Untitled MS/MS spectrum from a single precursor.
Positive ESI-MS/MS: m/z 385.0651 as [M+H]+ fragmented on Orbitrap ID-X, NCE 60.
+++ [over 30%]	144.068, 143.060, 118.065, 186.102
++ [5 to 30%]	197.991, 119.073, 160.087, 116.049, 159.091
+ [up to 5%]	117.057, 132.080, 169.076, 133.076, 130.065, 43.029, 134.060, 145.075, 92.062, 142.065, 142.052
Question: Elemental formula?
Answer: C18H17BrN4O
Question: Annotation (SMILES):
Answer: CC(Nc1ccc(Br)cc1)C(=O)NN=Cc1c[nH]c2ccccc12
